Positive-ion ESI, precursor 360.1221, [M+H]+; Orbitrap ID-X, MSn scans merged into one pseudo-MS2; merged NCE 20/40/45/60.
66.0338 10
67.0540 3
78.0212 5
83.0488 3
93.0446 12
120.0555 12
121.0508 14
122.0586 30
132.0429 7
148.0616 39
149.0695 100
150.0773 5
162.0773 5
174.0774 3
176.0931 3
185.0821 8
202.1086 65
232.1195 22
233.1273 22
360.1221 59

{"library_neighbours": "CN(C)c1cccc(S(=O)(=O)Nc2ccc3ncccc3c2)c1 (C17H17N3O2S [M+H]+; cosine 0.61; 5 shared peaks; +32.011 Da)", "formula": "C17H18ClN5O2", "precursor_ion": "C17H19ClN5O2+", "fragments": "232.1195 C11H14N5O+, 202.1086 C10H12N5+, 185.0821 C10H9N4+, 162.0773 C7H8N5+, 150.0773 C6H8N5+, 149.0695 C6H7N5+, 148.0616 C6H6N5+, 132.0429 C6H4N4+", "class": "Organoheterocyclic compounds > Pyrazolopyrimidines > Pyrazolo3,4-dpyrimidines", "groups": "benzene ring, pyrazole, pyrimidine, aryl chloride", "smiles": "Nc1ncnc2c1c(COc1cccc(Cl)c1)nn2C1CCOCC1"}
